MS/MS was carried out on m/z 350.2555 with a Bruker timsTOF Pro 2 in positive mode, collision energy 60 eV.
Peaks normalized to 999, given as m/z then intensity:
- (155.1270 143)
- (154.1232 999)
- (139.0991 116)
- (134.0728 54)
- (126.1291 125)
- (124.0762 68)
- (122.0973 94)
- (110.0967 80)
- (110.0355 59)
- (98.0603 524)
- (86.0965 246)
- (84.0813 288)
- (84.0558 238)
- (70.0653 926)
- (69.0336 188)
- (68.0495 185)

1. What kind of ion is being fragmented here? [M+H]+
2. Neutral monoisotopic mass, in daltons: 349.2478
3. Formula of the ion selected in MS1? C18H32N5O2+
4. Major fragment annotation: 154.1232 C9H16NO+, 98.0603 C5H8NO+, 86.0965 C5H12N+, 84.0813 C5H10N+, 84.0558 C3H6N3+, 70.0653 C4H8N+, 69.0336 C4H5O+, 68.0495 C4H6N+
5. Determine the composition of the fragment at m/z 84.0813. C5H10N+
6. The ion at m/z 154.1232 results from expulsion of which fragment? C9H16N4O
7. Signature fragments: 86.0965 = leucine/isoleucine immonium, 70.0653 = pyrrolinium (proline/pyrrolidine immonium)
8. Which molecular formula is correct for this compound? C18H31N5O2
9. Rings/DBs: 6
10. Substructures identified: amide, tertiary amine, pyrrolidine, pyrazole
11. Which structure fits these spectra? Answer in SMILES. CC(C)CC(NC(=O)C1CCN(CC(C)C)C1)C(=O)Nc1cc[nH]n1
12. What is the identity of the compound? 4-methyl-2-{[1-(2-methylpropyl)pyrrolidin-3-yl]formamido}-N-(1H-pyrazol-3-yl)pentanamide
